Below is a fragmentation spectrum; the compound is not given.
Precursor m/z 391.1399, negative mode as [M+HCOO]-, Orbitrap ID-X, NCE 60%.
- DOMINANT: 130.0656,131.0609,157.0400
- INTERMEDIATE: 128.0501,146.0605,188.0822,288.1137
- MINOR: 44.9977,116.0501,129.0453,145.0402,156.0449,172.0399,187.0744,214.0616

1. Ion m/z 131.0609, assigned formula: C8H7N2-
2. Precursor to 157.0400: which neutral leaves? C12H14N2O3
3. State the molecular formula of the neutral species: C20H18N4O2
4. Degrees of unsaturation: 14
5. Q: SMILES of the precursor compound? CNC(=O)c1cc2cc(NC(=O)Cc3c[nH]c4ccccc34)ccc2[nH]1
